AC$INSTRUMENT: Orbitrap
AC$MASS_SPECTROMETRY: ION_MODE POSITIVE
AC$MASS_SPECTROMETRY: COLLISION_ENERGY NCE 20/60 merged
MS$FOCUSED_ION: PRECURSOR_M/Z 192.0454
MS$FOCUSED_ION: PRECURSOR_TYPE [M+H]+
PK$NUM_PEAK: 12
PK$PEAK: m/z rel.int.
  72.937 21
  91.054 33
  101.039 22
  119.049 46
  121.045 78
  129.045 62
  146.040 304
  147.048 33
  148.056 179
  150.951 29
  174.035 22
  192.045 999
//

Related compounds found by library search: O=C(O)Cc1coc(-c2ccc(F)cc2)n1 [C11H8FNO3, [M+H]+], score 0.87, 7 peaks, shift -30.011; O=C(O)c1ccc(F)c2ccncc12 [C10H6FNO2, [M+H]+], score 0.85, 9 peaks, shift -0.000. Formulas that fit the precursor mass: C10H6FNO2 (-0.7 ppm), C5H7ClFN5 (+3.8 ppm). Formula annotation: C10H6FNO2. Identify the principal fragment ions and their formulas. 148.056 C9H7FN+, 147.048 C9H6FN+, 146.040 C9H5FN+. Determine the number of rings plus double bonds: 8. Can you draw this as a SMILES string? O=C(O)c1cc(F)cc2ccncc12.
